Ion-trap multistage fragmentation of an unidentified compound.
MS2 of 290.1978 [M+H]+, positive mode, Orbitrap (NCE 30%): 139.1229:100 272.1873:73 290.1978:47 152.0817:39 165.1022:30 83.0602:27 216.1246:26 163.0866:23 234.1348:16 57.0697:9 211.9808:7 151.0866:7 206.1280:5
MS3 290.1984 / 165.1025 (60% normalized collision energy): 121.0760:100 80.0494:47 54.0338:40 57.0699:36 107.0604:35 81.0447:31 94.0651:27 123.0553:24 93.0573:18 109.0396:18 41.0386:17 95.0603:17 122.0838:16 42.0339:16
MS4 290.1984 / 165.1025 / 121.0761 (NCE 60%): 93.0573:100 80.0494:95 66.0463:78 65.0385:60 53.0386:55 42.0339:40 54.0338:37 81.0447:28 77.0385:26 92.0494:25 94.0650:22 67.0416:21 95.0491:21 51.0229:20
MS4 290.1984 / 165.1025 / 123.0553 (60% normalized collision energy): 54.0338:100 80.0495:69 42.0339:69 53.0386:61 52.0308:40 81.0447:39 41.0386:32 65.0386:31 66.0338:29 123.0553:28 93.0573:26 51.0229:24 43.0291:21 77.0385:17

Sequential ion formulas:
C15H24N5O+, minus C6H11N3 gives C9H13N2O+, minus C2H4O gives C7H9N2+
C15H24N5O+, minus C6H11N3 gives C9H13N2O+, minus C3H6 gives C6H7N2O+
{"formula": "C15H23N5O", "smiles": "c1(C(C)(C)C)cc(C(=O)Nc2n[nH]c(CC)c2C)n(C)n1"}
